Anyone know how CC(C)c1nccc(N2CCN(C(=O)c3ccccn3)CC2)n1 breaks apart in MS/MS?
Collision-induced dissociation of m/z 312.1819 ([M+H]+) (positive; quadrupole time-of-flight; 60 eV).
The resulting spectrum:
# peak_mz	norm. int.	ion
78.035	1.00	C5H4N+
105.046	0.15	C6H5N2+
106.030	0.09	C6H4NO+
118.066	0.09
145.077	0.16	C9H9N2+
148.088	0.15	C8H10N3+
149.080	0.13
175.088	0.10	C10H11N2O+
Collision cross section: 178.5
